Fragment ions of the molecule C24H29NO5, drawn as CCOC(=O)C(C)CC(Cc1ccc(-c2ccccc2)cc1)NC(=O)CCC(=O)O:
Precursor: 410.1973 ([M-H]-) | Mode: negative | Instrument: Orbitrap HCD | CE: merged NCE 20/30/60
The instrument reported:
#	Product m/z	height	Ion
1	99.008	100	C4H3O3-
2	167.086	57	C13H11-
3	98.024	35	C4H4NO2-
4	410.196	15	C24H28NO5-
5	264.139	9	C18H18NO-
6	392.186	7	C24H26NO4-
7	55.018	5	C3H3O-
8	41.998	5	CNO-
